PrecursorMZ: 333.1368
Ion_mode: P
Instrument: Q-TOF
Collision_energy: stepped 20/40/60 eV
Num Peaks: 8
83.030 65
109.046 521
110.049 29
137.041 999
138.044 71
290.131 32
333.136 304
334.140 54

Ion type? [M+H]+. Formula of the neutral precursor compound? C16H17FN4O3. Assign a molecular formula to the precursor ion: C16H18FN4O3+. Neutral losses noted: CHNO (isocyanic acid) to 290.131. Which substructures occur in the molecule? amide, benzene ring, pyrrolidine, aryl fluoride. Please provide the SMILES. Cc1c(F)cccc1C(=O)N1CC2COCC2(c2nnc(N)o2)C1.
